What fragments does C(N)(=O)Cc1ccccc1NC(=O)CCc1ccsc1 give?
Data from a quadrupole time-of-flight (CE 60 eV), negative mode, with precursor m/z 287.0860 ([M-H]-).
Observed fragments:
strong (>30%): 96.0036 106.0655
medium (5-30%): 109.0121 111.0259 129.0577 132.0462 146.0587 146.0631
weak (<5%): 90.0349 131.0392 133.0449
Collision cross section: 169.3
